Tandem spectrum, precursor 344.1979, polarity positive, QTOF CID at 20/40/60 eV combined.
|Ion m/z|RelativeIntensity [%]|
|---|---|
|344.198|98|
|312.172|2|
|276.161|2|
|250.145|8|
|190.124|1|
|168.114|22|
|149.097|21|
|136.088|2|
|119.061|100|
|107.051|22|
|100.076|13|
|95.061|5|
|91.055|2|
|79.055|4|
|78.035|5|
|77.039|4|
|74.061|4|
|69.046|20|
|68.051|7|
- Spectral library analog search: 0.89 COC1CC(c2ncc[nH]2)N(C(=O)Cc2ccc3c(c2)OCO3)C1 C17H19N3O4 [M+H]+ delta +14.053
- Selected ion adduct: [M+H]+
- Give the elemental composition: C19H25N3O3
- What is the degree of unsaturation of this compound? 9
- SMILES: CCCOc1cccc(CC(=O)N2CC(OC)CC2c2ncc[nH]2)c1
- Identified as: 1-[(4R)-2-(1H-imidazol-2-yl)-4-methoxypyrrolidin-1-yl]-2-(3-propoxyphenyl)ethan-1-one
